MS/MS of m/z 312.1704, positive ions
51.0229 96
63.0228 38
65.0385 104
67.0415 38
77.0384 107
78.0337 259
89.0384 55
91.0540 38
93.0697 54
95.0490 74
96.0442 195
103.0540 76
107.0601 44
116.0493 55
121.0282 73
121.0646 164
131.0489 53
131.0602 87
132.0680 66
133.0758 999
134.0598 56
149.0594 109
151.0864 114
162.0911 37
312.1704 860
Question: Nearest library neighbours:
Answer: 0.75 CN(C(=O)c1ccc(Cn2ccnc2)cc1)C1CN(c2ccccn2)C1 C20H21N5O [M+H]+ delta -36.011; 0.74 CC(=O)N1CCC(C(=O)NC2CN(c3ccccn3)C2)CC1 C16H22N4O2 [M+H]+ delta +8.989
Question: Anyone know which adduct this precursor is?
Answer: [M+H]+
Question: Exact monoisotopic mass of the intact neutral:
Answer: 311.1634
Question: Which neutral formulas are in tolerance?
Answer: C8H19F2N9O2 (+0.5 ppm), C18H21N3O2 (-0.8 ppm), C13H22ClN7 (+1.9 ppm), C11H21N9S (-3.0 ppm), C13H21F4N3O (+3.4 ppm); 13 CHNOPSFCl formulas within 5 ppm
Question: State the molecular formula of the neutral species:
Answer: C18H21N3O2
Question: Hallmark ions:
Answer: 77.0384 = phenyl
Question: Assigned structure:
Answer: n1ccccc1N1CC(N(C)C(=O)c2ccccc2OCC)C1
Question: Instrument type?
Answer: Orbitrap ID-X, MSn scans merged into one pseudo-MS2
Question: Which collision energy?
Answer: merged NCE 20/40/45/60
